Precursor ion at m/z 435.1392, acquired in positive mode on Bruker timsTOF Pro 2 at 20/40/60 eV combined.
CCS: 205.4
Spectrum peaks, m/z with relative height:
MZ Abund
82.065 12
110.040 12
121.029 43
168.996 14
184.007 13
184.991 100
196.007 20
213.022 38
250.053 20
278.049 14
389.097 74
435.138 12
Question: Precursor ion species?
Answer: [M+H]+
Question: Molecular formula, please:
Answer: C21H23FN2O5S
Question: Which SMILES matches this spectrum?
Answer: CCOC(=O)c1ccccc1S(=O)(=O)N1CCC(C(=O)Nc2ccc(F)cc2)CC1
